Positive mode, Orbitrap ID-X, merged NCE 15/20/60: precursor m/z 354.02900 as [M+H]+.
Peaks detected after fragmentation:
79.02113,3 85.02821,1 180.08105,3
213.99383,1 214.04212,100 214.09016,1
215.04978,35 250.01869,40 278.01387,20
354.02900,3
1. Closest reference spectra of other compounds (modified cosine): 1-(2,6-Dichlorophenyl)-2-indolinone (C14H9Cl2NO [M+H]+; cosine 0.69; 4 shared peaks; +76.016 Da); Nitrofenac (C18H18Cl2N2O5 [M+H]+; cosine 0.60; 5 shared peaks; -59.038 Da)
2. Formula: C16H13Cl2NO4
3. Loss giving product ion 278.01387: C2H4O3
4. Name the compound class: Benzenoids > Benzene and substituted derivatives > Halobenzenes
5. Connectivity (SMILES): O=C(O)COC(=O)Cc1ccccc1Nc1c(Cl)cccc1Cl
6. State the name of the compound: Aceclofenac
